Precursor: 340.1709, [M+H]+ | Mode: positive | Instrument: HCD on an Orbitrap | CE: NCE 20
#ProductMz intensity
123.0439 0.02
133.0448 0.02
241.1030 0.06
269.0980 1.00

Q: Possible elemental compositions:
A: C13H24ClF2N5O (-0.4 ppm), C21H22FNO2 (+0.5 ppm), C14H22FN7S (-1.5 ppm), C18H23F2NO3 (-2.9 ppm); 20 CHNOPSFCl formulas within 5 ppm
Q: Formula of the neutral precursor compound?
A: C21H22FNO2
Q: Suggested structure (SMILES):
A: COc1ccc2c(c1)C(c1ccc(F)cc1)=C(CN1CCCC1)CO2
